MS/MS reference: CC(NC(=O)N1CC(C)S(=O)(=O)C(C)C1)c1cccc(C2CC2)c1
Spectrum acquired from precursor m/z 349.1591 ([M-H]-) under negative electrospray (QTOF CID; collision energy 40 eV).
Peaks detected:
strong (>30%): 63.9631 162.0589
medium (5-30%): 117.0706 186.0914
weak (<5%): 93.0011 163.0578 188.1075 243.1483
CCS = 187.5
